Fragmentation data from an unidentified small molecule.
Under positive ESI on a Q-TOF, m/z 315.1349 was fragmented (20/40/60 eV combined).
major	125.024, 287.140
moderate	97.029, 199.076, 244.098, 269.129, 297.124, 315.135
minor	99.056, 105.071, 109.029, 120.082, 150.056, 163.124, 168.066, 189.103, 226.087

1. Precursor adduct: [M+H]+
2. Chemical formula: C17H18N2O4
3. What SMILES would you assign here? Cc1cccc(C2C(=O)NCCN2Cc2occc2C(=O)O)c1
